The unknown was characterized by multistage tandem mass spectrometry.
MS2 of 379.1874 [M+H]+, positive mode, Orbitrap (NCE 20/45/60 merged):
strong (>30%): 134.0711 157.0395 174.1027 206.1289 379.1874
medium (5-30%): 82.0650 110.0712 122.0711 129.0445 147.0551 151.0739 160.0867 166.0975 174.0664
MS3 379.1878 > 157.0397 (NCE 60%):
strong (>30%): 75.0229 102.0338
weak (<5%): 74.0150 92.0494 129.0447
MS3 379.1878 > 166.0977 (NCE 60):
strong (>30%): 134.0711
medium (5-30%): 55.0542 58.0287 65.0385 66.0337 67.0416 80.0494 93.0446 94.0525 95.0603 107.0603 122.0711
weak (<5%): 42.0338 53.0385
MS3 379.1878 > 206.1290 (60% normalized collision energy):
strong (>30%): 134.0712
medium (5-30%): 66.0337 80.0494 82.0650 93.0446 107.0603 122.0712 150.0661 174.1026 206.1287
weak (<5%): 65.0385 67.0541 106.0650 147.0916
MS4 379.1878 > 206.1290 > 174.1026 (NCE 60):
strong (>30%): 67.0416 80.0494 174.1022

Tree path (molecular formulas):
C20H23N6O2+ -(C11H18N4O)-> C9H5N2O+
C20H23N6O2+ -(C12H11N3O)-> C8H12N3O+
C20H23N6O2+ -(C9H7N3O)-> C11H16N3O+ -(CH4O)-> C10H12N3+
formula: C20H22N6O2
smiles: COC1CC(CNC(=O)c2cnc3cnccc3c2)N(c2cc(C)ncn2)C1
